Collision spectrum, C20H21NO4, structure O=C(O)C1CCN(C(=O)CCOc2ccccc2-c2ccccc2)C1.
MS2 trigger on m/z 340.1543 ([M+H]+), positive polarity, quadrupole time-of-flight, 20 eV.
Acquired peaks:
High at m/z 116.071; 170.082; 340.156.
Mid at m/z 98.061; 142.051; 225.091.
Low at m/z 183.081.
